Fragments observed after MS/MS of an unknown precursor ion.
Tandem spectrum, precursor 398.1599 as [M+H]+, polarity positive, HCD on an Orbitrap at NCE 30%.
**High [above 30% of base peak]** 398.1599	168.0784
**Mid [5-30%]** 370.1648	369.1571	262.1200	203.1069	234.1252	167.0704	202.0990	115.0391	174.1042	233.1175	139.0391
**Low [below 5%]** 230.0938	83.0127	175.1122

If [M+H]+ is correct, the neutral compound is 398.1599 - 1.0073 = 397.1526 Da.
Even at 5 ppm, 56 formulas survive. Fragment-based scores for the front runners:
C22H23NO6 +0.2 ppm, 100%
C12H21F2N7O6 +1.2 ppm, 100%
C15H23N7O4S -1.5 ppm, 100%
C17H24ClN5O4 +2.4 ppm, 100%
C19H24FNO7 -2.7 ppm, 100%
Tied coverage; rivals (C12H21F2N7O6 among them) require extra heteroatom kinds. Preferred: C22H23NO6, +0.2 ppm, RDBE 12.
Formulas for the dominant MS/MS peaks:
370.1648 C21H24NO5+, loss of carbon monoxide (CO)
369.1571 C21H23NO5+, loss of CHO
262.1200 C15H18O4+, loss of C7H6NO2
234.1252 C14H18O3+, loss of C8H6NO3
203.1069 C13H15O2+, loss of C9H9NO4
168.0784 C9H12O3+, loss of C13H12NO3
167.0704 C9H11O3+, loss of C13H13NO3
Structural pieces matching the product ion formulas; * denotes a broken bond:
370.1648 *C(=CC(C)=Cc1ccc([N+](=O)[O-])cc1)CC(*)c1oc(OC)c(C)c(=O)c1C
369.1571 *C(=CC(C)=Cc1ccc([N+](=O)[O-])cc1)CC(*)c1oc(OC)c(C)c(=O)c1C
168.0784 *C(*)c1oc(OC)c(C)c(=O)c1C
167.0704 *C(*)c1oc(OC)c(C)c(=O)c1C
NP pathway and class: Polyketides > Cyclic polyketides
Annotated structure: Aureothin (C22H23NO6), COc1oc(C2CC(=CC(C)=Cc3ccc([N+](=O)[O-])cc3)CO2)c(C)c(=O)c1C
